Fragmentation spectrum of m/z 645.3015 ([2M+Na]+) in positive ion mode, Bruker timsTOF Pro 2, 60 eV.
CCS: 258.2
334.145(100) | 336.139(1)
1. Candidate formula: C16H25NO3S
2. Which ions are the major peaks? 334.145 C16H25NNaO3S+
